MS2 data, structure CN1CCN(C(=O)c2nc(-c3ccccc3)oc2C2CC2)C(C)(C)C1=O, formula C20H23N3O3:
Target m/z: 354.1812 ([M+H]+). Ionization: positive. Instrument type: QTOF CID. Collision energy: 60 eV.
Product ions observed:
Major [> 30 %] | 184.0763 [C12H10NO+] 104.0500 126.0920 [C7H12NO+] 103.0546 129.0703
Moderate [5–30 %] | 116.0508 [C8H6N+] 156.0811 [C11H10N+] 128.0619 115.0549 211.0869 [C13H11N2O+] 105.0340 127.0544 77.0386 [C6H5+] 144.0447 [C9H6NO+]
Minor [≤ 5 %] | 142.0654 [C10H8N+] 89.0388 154.0655 [C11H8N+] 81.0336 [C5H5O+] 183.0918 [C12H11N2+] 155.0613 [C10H7N2+]
